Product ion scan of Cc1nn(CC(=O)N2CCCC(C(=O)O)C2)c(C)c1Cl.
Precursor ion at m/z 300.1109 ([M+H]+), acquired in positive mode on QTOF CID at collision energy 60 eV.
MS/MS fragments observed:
(143.038,100) (102.011,25) (80.050,22) (116.027,22) (81.058,16) (77.039,15) (107.061,9) (84.081,9)
Ion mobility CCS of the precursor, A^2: 165.6
